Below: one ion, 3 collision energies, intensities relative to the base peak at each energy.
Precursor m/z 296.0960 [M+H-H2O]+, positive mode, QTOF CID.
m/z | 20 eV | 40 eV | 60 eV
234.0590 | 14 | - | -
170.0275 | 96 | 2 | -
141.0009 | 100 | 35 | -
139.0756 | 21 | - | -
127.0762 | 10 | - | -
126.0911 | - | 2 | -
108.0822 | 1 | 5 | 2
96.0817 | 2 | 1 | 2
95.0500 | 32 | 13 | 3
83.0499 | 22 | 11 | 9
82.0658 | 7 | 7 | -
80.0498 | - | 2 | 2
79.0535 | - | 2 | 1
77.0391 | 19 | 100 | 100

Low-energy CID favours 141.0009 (C6H5O2S+), whereas high-energy CID favours 77.0391 (C6H5+).
Determine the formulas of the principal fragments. 234.0590 C12H12NO2S+; 170.0275 C7H8NO2S+; 141.0009 C6H5O2S+; 139.0756 C8H11O2+; 95.0500 C6H7O+; 83.0499 C5H7O+; 77.0391 C6H5+
Best-fit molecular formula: C14H19NO5S
Canonical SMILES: O=C(O)C(CNS(=O)(=O)c1ccccc1)C1CCOCC1
